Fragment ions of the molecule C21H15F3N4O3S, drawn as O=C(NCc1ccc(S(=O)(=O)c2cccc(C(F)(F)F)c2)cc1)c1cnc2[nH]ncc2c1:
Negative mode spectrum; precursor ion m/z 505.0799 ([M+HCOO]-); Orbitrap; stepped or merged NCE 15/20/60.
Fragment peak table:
high, over 30%	459.0723 [C21H14F3N4O3S-]
mid, 5 to 30%	118.0406 [C6H4N3-] 208.9882 285.0189
low, up to 5%	117.0327 [C6H3N3-] 51.0100 145.0267
